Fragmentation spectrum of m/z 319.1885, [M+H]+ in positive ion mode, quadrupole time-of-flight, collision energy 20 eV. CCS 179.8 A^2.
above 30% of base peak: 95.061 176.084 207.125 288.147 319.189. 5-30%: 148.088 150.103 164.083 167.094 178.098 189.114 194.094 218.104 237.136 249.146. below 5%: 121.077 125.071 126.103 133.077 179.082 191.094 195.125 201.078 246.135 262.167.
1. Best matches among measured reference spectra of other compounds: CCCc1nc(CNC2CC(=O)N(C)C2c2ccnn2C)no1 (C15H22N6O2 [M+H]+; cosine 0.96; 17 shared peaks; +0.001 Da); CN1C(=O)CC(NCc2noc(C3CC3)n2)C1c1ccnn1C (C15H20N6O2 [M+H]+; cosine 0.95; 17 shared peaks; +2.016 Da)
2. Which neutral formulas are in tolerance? C10H25F3N6S (-0.4 ppm), C15H22N6O2 (+2.5 ppm), C15H30N2OS2 (+4.0 ppm); 25 CHNOPSFCl formulas within 10 ppm
3. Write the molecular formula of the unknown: C15H22N6O2
4. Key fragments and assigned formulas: 288.147 C14H18N5O2+, 207.125 C10H15N4O+, 194.094 C9H12N3O2+, 176.084 C9H10N3O+, 95.061 C5H7N2+
5. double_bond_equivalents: 8
6. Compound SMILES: c1(C2C(NCc3noc(C(C)C)n3)CC(=O)N2C)ccnn1C
